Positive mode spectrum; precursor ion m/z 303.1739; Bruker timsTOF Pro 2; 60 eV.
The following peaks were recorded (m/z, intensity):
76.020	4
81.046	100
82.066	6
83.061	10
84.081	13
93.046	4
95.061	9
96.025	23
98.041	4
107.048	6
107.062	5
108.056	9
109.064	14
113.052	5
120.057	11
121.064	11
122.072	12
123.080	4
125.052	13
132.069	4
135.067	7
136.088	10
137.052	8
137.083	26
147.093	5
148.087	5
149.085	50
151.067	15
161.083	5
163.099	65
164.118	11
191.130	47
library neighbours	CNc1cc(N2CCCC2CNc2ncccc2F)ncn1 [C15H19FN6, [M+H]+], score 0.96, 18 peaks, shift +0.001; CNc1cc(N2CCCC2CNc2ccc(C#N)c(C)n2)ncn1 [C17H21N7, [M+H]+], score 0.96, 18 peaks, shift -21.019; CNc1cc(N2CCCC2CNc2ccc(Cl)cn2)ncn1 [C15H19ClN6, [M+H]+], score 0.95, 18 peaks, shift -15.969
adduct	[M+H]+
formula	C15H19FN6
fragments	191.130 C10H15N4+, 163.099 C8H11N4+, 81.046 C4H5N2+
smiles	c1c(NC)ncnc1N1CCCC1CNc1ccc(F)cn1
